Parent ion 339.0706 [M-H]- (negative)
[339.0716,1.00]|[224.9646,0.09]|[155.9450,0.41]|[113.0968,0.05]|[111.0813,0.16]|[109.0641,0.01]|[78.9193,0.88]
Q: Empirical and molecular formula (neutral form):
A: C15H21BrN2O2
Q: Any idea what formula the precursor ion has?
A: C15H20BrN2O2-
Q: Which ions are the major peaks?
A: 224.9646 C8H6BrN2O-; 155.9450 C5H3BrN-; 113.0968 C7H13O-; 111.0813 C7H11O-; 78.9193 Br-
Q: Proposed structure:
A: c1c(Br)cncc1C(=O)NCCOC1CCCCC1C
Q: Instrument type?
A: Bruker timsTOF Pro 2
Q: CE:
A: 20/40/60 eV combined
Q: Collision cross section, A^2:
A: 177.8
